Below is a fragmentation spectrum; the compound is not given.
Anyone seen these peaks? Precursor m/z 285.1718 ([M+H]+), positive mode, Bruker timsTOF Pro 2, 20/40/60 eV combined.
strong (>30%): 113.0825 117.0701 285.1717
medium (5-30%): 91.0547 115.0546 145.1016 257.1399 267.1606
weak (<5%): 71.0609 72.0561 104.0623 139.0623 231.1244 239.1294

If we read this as [M+H]+, the neutral should be 285.1718 - 1.0073 = 284.1645 Da.
Exam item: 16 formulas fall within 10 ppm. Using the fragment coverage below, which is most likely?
C13H21FN4O2 -1.2 ppm, 78%
C16H20N4O +2.9 ppm, 99%
C9H17FN10 +8.3 ppm, 84%
C13H24N4OS -9.0 ppm, 78%
m/z 267.1606 -> C16H19N4+ (from C16H20N4O); no match within C9H17FN10.
The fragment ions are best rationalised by C16H20N4O (delta +2.9 ppm, RDBE 9).
Peak-by-peak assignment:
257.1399 C14H17N4O+, loss of ethylene (C2H4)
145.1016 C11H13+, loss of C5H8N4O
117.0701 C9H9+, loss of C7H12N4O
115.0546 C9H7+, loss of C7H14N4O
113.0825 C4H9N4+, loss of C12H12O
Rough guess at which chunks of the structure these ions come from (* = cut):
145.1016 *Cc1ccc(C2CCC2)cc1
113.0825 *Nc1nc(C)n(C)n1
In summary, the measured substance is Cc1nc(NC(=O)Cc2ccc(C3CCC3)cc2)nn1C, of composition C16H20N4O.
